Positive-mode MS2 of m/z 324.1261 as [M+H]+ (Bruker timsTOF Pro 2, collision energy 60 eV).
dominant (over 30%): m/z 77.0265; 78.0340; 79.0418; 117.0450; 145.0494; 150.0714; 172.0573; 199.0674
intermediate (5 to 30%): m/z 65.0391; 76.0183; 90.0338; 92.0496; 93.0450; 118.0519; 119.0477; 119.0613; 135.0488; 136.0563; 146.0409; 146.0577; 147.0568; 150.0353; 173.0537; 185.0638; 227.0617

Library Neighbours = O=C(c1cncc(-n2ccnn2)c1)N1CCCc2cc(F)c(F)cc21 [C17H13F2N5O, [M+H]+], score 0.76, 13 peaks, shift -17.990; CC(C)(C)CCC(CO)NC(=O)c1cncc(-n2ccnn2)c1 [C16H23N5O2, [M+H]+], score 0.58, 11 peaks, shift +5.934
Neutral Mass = 323.1182
Formula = C17H14FN5O
Fragments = 199.0674 C12H8FN2+; 150.0714 C9H9FN+; 78.0340 C5H4N+
Rdbe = 13
Smiles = O=C(c1cncc(-n2ccnn2)c1)N1CCCc2ccc(F)cc21
